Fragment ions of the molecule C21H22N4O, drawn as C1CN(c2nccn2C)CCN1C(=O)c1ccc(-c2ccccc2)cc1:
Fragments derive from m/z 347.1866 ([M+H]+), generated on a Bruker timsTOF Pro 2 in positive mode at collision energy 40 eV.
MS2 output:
strong (>30%): 181.066
medium (5-30%): 152.063 153.071
Ion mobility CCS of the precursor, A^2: 187.6
